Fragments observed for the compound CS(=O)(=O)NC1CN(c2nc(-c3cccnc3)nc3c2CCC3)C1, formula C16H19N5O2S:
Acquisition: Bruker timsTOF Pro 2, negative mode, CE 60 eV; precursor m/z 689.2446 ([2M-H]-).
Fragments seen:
120.013 (100, C3H6NO2S-), 237.115 (38, C14H13N4-), 266.142 (10, C15H16N5-), 78.986 (9, CH3O2S-), 93.997 (5, CH4NO2S-)
Ion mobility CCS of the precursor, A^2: 248.7
